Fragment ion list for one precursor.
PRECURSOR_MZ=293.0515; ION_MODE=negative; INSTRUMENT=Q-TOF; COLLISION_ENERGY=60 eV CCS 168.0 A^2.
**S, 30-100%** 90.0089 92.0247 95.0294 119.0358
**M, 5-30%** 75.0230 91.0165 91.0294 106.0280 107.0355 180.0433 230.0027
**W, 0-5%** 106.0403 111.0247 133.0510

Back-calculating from [M-H]-, 293.0515 + 1.0073 yields a neutral mass of 294.0588 Da.
61 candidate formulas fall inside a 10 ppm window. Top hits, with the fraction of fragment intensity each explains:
C12H11FN4O2S +0.3 ppm, 100%
C10H13F2N2O4P +2.3 ppm, 100%
C9H9F3N4O4 +4.0 ppm, 100%
C12H11FN4O2S and C9H9F3N4O4 tie on the fragments. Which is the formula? C12H11FN4O2S (+0.3 ppm, RDBE 9).
What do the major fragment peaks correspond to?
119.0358 C5H3N4-, loss of C7H7FO2S
107.0355 C4H3N4-, loss of C8H7FO2S
95.0294 C6H4F-, loss of C6H6N4O2S
92.0247 C4H2N3-, loss of C8H8FNO2S
91.0294 C5H3N2-, loss of C7H7FN2O2S
90.0089 C4N3-, loss of C8H10FNO2S
75.0230 C6H3-, loss of C6H7FN4O2S
Give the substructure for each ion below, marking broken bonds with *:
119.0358 *Cn1ncc(C#N)c1N*
107.0355 *Nc1c(C#N)cnn1*
95.0294 *c1ccccc1F
92.0247 *c1c(C#N)cnn1*
The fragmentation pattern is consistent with N(c1c(C#N)cnn1CC)S(=O)(=O)c1ccccc1F, formula C12H11FN4O2S.
